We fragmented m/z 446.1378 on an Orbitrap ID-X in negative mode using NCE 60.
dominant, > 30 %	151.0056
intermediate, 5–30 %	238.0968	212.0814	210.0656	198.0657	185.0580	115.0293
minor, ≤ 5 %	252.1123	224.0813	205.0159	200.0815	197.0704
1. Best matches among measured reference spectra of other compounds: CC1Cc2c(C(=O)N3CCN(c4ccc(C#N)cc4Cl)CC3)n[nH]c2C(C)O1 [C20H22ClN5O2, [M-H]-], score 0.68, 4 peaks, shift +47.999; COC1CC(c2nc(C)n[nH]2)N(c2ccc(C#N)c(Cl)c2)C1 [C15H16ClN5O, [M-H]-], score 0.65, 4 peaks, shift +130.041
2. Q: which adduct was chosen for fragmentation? [M-H]-
3. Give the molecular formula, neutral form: C24H22ClN5O2
4. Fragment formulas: 238.0968 C14H12N3O-; 210.0656 C12H8N3O-; 185.0580 C10H7N3O-; 151.0056 C7H4ClN2-; 115.0293 C7H3N2-
5. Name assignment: N-(5-chloro-2-cyanophenyl)-1-(6-(4-methoxyphenyl)pyrimidin-4-yl)piperidine-4-carboxamide
6. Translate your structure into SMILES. COc1ccc(-c2cc(N3CCC(C(=O)Nc4cc(Cl)ccc4C#N)CC3)ncn2)cc1
